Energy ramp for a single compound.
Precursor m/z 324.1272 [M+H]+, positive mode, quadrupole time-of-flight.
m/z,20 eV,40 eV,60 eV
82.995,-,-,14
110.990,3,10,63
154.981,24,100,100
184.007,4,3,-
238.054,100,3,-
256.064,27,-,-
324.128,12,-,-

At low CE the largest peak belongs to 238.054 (C11H12NO3S+); by high CE, 154.981 (C6H3O3S+) is largest.
1. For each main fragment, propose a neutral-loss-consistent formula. 256.064 C11H14NO4S+; 238.054 C11H12NO3S+; 154.981 C6H3O3S+; 110.990 C5H3OS+; 82.995 C4H3S+
2. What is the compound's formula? C16H21NO4S
3. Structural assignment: O=C(O)c1ccc(C(=O)N2CCC(OC3CCCC3)CC2)s1
